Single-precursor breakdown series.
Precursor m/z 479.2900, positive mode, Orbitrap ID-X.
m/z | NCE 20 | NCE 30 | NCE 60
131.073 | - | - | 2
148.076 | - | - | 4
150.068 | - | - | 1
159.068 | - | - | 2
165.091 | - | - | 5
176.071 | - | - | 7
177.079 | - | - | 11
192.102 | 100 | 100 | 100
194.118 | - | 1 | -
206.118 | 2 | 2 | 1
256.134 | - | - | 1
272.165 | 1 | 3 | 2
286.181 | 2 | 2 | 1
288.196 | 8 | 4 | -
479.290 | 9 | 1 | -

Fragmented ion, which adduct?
[M+H]+
MS2 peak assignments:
192.102 C11H14NO2+; 177.079 C10H11NO2+
Which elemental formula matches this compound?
C29H38N2O4
Structural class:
Tetrahydroisoquinolines
What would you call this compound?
Dehydroemetine
Output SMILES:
CCC1=C(CC2NCCc3cc(OC)c(OC)cc32)CC2c3cc(OC)c(OC)cc3CCN2C1
